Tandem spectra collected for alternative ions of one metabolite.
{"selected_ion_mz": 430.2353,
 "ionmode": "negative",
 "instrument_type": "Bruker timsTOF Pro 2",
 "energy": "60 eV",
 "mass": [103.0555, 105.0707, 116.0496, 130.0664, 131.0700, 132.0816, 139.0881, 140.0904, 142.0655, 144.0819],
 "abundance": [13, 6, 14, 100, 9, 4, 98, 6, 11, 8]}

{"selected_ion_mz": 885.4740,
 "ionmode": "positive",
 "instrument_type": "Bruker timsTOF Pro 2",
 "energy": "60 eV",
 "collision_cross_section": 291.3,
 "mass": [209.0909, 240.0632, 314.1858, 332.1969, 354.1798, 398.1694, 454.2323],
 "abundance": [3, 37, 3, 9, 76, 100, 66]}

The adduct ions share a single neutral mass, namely 431.2426 from 430.2353 as [M-H]-, 431.2424 from 885.4740 as [2M+Na]+.
- Elemental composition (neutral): C23H33N3O5
- What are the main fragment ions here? from the [2M+Na]+ precursor, 454.2323 C23H33N3NaO5+, 398.1694 C19H25N3NaO5+, 354.1798 C18H25N3NaO3+, 332.1969 C18H26N3O3+, 240.0632 C12H11NNaO3+
- Structure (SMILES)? CC(C)(C)OC(=O)N1CCCCC1CNC(=O)C(=O)N1CCc2ccccc2C1CO
